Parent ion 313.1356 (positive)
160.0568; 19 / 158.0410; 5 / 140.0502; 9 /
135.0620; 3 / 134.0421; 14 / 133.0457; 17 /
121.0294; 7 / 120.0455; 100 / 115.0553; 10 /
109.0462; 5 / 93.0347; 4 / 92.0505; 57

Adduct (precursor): [M+H]+
Formula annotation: C18H17FN2O2
Which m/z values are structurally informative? 109.0462 = fluorobenzyl
Q: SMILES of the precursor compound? CC(=O)Nc1ccc(C(=O)N2CCc3cccc(F)c3C2)cc1
Instrument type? Bruker timsTOF Pro 2
Energy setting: 60 eV
